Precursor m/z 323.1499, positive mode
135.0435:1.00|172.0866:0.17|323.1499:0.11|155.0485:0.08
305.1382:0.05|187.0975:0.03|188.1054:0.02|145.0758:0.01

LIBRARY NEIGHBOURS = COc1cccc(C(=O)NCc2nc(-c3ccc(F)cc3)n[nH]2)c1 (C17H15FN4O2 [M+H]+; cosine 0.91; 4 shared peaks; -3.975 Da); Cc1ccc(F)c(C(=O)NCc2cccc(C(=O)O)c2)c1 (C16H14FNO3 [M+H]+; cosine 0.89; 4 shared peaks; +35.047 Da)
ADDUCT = [M+H]+
FORMULA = C18H18N4O2
PRECURSOR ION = C18H19N4O2+
FRAGMENTS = 305.1382 C18H17N4O+; 172.0866 C10H10N3+; 135.0435 C8H7O2+
DIAGNOSTIC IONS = 135.0435 = methylenedioxybenzyl or methoxybenzoyl
SMILES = COc1ccc(C(=O)NCc2cncc(-c3cnn(C)c3)c2)cc1
INSTRUMENT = Orbitrap ID-X
COLLISION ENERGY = 45% (normalized)
